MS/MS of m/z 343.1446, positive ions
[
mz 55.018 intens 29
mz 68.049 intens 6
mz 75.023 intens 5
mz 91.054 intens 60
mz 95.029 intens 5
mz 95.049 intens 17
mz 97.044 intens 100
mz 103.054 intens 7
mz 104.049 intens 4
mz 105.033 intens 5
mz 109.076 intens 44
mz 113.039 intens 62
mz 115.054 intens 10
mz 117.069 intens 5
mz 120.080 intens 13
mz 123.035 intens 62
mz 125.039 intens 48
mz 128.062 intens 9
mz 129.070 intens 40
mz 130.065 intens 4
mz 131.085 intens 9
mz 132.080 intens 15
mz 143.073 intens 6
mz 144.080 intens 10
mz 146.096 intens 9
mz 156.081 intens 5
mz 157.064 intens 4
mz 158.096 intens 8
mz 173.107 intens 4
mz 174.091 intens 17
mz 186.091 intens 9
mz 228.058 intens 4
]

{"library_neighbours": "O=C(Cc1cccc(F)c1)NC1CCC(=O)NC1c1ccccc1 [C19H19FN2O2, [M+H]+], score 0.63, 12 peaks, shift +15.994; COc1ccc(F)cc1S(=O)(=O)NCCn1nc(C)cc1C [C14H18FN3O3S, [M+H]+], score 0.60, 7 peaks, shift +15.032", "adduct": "[M+H]+", "formula": "C19H19FN2O3", "fragments": "113.039 C6H6FO+, 97.044 C6H6F+, 91.054 C7H7+", "diagnostic_ions": "91.054 = benzyl/tropylium", "name": "rac-2-(4-fluorophenoxy)-N-[(2R,3S)-6-oxo-2-phenylpiperidin-3-yl]acetamide", "smiles": "O=C(COc1ccc(F)cc1)NC1CCC(=O)NC1c1ccccc1", "instrument": "Orbitrap ID-X", "collision_energy": "NCE 60"}
